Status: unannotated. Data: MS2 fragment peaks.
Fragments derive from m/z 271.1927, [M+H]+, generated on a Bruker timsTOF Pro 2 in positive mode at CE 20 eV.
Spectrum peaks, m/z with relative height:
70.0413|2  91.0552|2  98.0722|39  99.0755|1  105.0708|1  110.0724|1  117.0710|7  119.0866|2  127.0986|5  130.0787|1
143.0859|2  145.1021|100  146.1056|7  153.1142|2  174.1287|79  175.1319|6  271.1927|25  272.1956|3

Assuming [M+H]+, what neutral mass results? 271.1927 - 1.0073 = 270.1854 Da.
Note: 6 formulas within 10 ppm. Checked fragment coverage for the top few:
C13H23FN4O -0.6 ppm, 21%
C16H22N4 +3.6 ppm, 92%
C10H24F2N4O2 -4.8 ppm, 5%
C15H26O4 +8.6 ppm, 1%
C13H26N4S -8.9 ppm, 20%
Selected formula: C16H22N4 (error +3.6 ppm, RDBE 8).
Formulas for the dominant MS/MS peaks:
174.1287 C12H16N+, loss of C4H7N3
145.1021 C11H13+, loss of C5H10N4
127.0986 C5H11N4+, loss of C11H12
117.0710 C9H9+, loss of C7H14N4
98.0722 C4H8N3+, loss of C12H15N
Which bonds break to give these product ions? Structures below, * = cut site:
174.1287 *CNC1CC(C)(c2ccccc2)C1
145.1021 *C1CC(C)(c2ccccc2)C1
127.0986 *NCc1ncnn1CC
98.0722 *c1ncnn1CC
The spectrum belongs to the C16H22N4 compound CCn1ncnc1CNC1CC(C)(c2ccccc2)C1.
WARNING: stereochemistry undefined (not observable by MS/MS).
